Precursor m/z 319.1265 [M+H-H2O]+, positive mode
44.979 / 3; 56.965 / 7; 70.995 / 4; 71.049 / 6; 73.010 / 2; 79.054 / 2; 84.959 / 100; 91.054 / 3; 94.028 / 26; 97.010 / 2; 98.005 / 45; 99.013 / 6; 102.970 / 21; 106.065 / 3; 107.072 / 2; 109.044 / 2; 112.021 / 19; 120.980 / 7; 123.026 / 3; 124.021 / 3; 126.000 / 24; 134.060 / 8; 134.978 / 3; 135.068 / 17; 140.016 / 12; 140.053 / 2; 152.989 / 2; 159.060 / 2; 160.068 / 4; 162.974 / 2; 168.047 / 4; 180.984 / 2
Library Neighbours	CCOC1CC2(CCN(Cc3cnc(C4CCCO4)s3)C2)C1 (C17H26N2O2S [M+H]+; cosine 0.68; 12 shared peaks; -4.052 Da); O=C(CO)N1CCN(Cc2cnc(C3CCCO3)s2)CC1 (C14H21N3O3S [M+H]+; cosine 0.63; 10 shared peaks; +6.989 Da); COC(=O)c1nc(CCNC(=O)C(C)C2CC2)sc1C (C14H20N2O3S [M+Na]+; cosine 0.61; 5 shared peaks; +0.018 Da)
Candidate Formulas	C14H25ClF4S (-1.1 ppm), C17H21FN2O2S (-2.9 ppm), C11H20F4N2O5 (-3.1 ppm), C17H18F6 (-4.4 ppm); 33 CHNOPSFCl formulas within 5 ppm
Formula	C17H21FN2O2S
Fragments	126.000 C5H4NOS+, 112.021 C5H6NS+, 98.005 C4H4NS+
Smiles	CC(O)(CNCc1cnc(C2CCCO2)s1)c1ccc(F)cc1
Instrument	Orbitrap ID-X
Collision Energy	NCE 60%
